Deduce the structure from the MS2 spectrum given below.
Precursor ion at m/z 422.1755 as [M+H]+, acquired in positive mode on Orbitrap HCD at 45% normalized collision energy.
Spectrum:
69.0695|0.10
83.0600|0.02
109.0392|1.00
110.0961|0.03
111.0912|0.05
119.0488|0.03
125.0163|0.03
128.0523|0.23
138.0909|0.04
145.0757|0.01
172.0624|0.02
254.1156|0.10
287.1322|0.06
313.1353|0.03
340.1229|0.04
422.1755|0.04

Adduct [M+H]+ -> M = 422.1755 - 1.0073 = 421.1682 Da
formula_candidates=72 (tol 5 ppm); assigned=C21H23N7OS; error=-0.6 ppm; rdbe=14
With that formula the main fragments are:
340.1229 C17H18N5OS+, loss of C4H6N2
109.0392 C5H5N2O+, loss of C16H19N5S
69.0695 C5H9+, loss of C16H15N7OS
Each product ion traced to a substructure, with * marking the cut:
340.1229 *C(=O)Nc1c(-c2cccc(C)c2)nc2sc(N3CCCCC3)nn12
109.0392 *C(=O)c1ccnn1C
69.0695 *CCCCC*
Identified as Cc1cccc(-c2nc3sc(N4CCCCC4)nn3c2NC(=O)c2ccnn2C)c1 (molecular formula C21H23N7OS).
